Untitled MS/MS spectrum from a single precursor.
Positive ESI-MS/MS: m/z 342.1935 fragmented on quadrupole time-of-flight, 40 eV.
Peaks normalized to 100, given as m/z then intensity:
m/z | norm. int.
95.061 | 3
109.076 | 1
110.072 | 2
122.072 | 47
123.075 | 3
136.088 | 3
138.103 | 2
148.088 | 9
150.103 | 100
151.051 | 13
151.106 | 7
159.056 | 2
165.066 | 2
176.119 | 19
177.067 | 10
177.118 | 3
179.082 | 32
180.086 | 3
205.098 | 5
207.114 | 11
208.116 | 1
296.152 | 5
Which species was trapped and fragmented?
[M+H]+
Neutral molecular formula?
C18H23N5O2
What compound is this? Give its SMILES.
O(CC)C(=O)c1ccc(N2CCCN(c3ccc(C)nn3)CC2)nc1
